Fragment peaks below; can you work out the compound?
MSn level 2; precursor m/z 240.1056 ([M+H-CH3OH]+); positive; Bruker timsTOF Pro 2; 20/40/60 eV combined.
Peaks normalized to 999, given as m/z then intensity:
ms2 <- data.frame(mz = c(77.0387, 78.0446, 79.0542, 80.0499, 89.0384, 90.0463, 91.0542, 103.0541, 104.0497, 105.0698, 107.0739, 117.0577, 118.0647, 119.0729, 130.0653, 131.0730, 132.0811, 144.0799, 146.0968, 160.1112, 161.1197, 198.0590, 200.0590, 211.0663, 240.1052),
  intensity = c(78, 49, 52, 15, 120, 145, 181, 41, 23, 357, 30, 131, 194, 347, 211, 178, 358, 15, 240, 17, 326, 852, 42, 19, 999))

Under [M+H-CH3OH]+, neutral M equals 240.1056 + 31.0189 = 271.1245 Da.
Accurate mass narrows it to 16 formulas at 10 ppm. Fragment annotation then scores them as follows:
C11H15F2N5O +0.3 ppm, 88%
C13H21NO3S +1.2 ppm, 97%
C13H18FNO4 +9.4 ppm, 76%
Checked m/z 161.1197 again - fits C11H15N+ under C13H21NO3S, nothing fits under C11H15F2N5O.
Best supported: C13H21NO3S, mass error +1.2 ppm, RDBE 4.
Fragment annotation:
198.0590 C9H12NO2S+, loss of C3H6
161.1197 C11H15N+, loss of CH3O2S
146.0968 C10H12N+, loss of C2H6O2S
132.0811 C9H10N+, loss of C3H8O2S
91.0542 C7H7+, loss of C5H11NO2S
The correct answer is 3-methanesulfonyl-N-(1-methoxybutan-2-yl)-4-methylaniline, C13H21NO3S, SMILES CCC(COC)Nc1ccc(C)c(S(C)(=O)=O)c1.
